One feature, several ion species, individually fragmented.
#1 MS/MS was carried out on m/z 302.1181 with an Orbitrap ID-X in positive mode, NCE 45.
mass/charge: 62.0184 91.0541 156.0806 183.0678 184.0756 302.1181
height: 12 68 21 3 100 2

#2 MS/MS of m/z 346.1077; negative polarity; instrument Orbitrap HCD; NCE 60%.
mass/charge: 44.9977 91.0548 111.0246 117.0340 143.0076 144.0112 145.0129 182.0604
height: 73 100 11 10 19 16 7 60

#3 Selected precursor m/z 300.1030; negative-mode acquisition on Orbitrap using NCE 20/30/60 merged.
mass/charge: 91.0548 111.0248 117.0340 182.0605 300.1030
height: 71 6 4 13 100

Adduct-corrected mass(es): 301.1108 from 302.1181 as [M+H]+; 301.1095 from 346.1077 as [M+HCOO]-; 301.1103 from 300.1030 as [M-H]-.
Chemical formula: C20H15NO2
Top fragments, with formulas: from the [M-H]- precursor, 182.0605 C12H8NO-; 117.0340 C8H5O-; 91.0548 C7H7-
Annotation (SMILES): O=C(Cc1ccccc1)Nc1ccc2c(c1)oc1ccccc12
